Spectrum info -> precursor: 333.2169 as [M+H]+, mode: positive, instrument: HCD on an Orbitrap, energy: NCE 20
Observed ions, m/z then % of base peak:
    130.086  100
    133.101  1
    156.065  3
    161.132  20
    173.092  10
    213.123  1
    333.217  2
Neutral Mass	332.2100
Precursor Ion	C19H29N2O3+
Fragments	173.092 C7H13N2O3+, 161.132 C12H17+, 156.065 C7H10NO3+, 130.086 C6H12NO2+
Formula	C19H28N2O3
Rdbe	7
Groups	urea; benzene ring; morpholine
Smiles	CCC(NC(=O)N1CC2COCC(C1)O2)c1ccc(C(C)C)cc1
